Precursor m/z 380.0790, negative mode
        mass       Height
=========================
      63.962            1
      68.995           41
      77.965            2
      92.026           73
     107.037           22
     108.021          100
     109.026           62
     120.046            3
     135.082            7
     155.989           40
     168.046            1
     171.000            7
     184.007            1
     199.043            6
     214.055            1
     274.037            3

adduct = [M-H]-
formula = C15H18F3NO5S
groups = carboxylic acid; sulfonamide; benzene ring; pyrrolidine; trifluoromethyl
smiles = C(C)(C)Oc1ccc(S(=O)(=O)N2CCC(C(=O)O)(C(F)(F)F)C2)cc1
instrument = Bruker timsTOF Pro 2
collision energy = 60 eV
ccs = 174.0
